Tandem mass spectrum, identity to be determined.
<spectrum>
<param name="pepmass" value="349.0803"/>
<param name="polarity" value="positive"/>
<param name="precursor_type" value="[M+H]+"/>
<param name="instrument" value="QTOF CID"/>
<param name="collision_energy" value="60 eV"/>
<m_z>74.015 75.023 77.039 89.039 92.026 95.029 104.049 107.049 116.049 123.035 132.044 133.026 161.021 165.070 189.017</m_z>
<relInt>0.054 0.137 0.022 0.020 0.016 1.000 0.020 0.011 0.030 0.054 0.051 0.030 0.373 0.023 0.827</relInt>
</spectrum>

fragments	189.017 C8H4F3O2+, 161.021 C7H4F3O+, 133.026 C6H4F3+, 75.023 C6H3+, 74.015 C6H2+
formula	C17H11F3N2O3
groups	amide; benzene ring; trifluoromethyl
name	N-[3-(1,3-oxazol-5-yl)phenyl]-4-(trifluoromethoxy)benzamide
smiles	O=C(Nc1cccc(-c2cnco2)c1)c1ccc(OC(F)(F)F)cc1
